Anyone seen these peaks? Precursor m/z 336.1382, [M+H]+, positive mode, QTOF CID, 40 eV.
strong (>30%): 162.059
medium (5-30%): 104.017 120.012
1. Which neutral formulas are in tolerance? C11H24F3N3OS2 (-1.1 ppm), C16H21N3O3S (+1.7 ppm), C12H21N3O8 (-5.8 ppm), C9H24ClFN5O3P (+5.9 ppm), C17H22NO4P (+6.8 ppm); 59 CHNOPSFCl formulas within 10 ppm
2. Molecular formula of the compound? C16H21N3O3S
3. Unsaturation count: 8
4. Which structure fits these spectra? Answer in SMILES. CC1CS(=O)(=O)CCN1Cc1nc(CCc2ccccc2)no1
